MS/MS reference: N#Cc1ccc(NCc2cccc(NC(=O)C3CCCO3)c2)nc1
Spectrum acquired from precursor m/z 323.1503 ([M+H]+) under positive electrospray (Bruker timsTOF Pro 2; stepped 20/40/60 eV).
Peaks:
71.049 5 C4H7O+
77.039 5 C6H5+
79.055 9 C6H7+
91.055 15 C7H7+
93.058 3 C6H7N+
106.065 26 C7H8N+
108.081 15 C7H10N+
120.081 5 C8H10N+
130.066 8 C9H8N+
131.086 4
132.056 3 C7H6N3+
132.082 5 C9H10N+
134.060 12 C8H8NO+
143.073 9 C10H9N+
148.076 10 C9H10NO+
158.097 5 C11H12N+
160.076 4 C10H10NO+
176.107 100 C11H14NO+
204.102 72 C12H14NO2+
323.151 15 C18H19N4O2+
CCS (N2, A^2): 179.8
